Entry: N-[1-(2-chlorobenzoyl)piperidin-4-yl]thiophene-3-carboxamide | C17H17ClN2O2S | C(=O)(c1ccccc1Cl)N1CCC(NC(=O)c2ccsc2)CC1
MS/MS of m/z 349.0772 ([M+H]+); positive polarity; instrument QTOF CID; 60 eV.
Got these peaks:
strong (>30%): 110.9903 [C5H3OS+] 110.9999 [C6H4Cl+] 138.9949 [C7H4ClO+]
medium (5-30%): 74.0153 [C6H2+] 75.0231 [C6H3+] 82.9952 [C4H3S+]
CCS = 181.5
